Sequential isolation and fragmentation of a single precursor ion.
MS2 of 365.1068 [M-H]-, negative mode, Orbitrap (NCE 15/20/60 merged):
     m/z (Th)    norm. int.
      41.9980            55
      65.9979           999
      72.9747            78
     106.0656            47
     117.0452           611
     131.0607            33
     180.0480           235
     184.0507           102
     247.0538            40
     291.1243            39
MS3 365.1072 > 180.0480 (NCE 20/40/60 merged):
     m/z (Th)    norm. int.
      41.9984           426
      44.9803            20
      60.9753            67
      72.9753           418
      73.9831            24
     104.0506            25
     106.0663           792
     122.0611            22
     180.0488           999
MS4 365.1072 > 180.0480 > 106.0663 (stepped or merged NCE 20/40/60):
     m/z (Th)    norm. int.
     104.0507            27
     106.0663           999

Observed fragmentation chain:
C19H17N4O2S- -(C10H7N3O)-> C9H10NOS- -(C2H2OS)-> C7H8N-
- What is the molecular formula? C19H18N4O2S
- Candidate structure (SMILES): Cc1ccc(NC(=O)CSc2nc(=O)cc(N)n2-c2ccccc2)cc1
